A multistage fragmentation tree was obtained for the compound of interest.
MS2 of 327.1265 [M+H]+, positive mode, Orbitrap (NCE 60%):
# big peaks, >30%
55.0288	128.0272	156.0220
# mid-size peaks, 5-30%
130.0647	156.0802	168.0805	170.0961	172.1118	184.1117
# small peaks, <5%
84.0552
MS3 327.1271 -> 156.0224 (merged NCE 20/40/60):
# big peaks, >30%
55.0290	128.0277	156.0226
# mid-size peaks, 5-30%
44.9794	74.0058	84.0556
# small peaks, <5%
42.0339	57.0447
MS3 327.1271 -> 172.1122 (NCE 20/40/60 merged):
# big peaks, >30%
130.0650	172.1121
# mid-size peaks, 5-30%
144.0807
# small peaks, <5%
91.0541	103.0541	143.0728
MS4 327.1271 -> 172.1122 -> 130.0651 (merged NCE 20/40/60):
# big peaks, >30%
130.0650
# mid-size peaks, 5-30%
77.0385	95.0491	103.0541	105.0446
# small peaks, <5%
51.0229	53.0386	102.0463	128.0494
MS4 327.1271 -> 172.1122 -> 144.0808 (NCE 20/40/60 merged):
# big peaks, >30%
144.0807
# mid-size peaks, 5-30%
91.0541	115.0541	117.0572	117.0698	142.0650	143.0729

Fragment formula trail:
C17H19N4OS+ -(C12H13N)-> C5H6N3OS+
C17H19N4OS+ -(C5H5N3OS)-> C12H14N+ -(C3H6)-> C9H8N+
C17H19N4OS+ -(C5H5N3OS)-> C12H14N+ -(C2H4)-> C10H10N+
Question: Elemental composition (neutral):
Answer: C17H18N4OS
Question: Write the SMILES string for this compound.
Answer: Cn1cnnc1SCC(=O)n1c2c(c3ccccc31)CCCC2
Question: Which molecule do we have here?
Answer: 9-{[(4-methyl-4H-1,2,4-triazol-3-yl)sulfanyl]acetyl}-2,3,4,9-tetrahydro-1H-carbazole
